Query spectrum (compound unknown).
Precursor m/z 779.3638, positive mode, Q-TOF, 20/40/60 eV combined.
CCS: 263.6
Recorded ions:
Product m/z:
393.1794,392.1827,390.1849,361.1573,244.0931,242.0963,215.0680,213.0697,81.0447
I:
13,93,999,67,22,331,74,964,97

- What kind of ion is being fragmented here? [2M+H]+
- What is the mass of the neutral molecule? 389.1773
- What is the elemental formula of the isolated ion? C40H55N6O6S2+
- Exercise: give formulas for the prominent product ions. 81.0447 C4H5N2+
- What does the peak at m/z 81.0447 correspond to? C4H5N2+
- Which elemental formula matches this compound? C20H27N3O3S
- Anyone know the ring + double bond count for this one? 9
- Which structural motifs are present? sulfone; secondary amine; benzene ring; pyrazole
- Give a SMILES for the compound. C1(CNCc2cnn(C3(C)CCS(=O)(=O)C3)c2)CCOC1c1ccccc1
